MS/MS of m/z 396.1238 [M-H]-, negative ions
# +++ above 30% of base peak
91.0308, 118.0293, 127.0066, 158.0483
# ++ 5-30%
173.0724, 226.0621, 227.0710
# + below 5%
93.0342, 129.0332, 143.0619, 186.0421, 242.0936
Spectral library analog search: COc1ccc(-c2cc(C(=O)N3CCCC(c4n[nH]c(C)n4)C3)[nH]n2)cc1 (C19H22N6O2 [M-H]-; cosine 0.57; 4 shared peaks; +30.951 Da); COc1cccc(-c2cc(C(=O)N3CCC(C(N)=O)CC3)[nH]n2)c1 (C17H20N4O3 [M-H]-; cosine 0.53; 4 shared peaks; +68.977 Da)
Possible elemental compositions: C25H19NO4 (-0.8 ppm), C20H20ClN5O2 (+1.3 ppm), C9H23F3N7O3PS (+9.6 ppm); 137 CHNOPSFCl formulas within 10 ppm
Formula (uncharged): C20H20ClN5O2
What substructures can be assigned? amide; methoxy; benzene ring; pyridine; piperazine; pyrazole; aryl chloride
Structure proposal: c1(N2CCN(C(=O)c3cc(-c4ccccc4OC)n[nH]3)CC2)ncccc1Cl
Instrument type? Bruker timsTOF Pro 2
CE: 60 eV
Collision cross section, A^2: 204.5
